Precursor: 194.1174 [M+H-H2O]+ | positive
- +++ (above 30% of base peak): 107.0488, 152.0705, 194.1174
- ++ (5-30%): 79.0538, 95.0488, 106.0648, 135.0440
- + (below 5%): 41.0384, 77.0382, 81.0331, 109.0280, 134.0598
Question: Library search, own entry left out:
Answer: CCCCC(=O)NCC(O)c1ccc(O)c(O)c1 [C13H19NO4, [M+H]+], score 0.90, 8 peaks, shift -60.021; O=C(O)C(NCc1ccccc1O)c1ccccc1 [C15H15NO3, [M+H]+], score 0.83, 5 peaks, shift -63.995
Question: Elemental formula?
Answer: C11H17NO3
Question: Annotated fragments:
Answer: 152.0705 C8H10NO2+, 135.0440 C8H7O2+, 134.0598 C8H8NO+, 107.0488 C7H7O+, 106.0648 C7H8N+, 95.0488 C6H7O+, 81.0331 C5H5O+, 79.0538 C6H7+
Question: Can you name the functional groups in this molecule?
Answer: phenol; alcohol; secondary amine; benzene ring
Question: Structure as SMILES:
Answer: c1c(C(O)CNC(C)C)ccc(O)c1O
Question: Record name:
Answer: Isoproterenol
Question: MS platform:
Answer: Orbitrap ID-X
Question: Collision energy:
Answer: NCE 15/20/60 merged
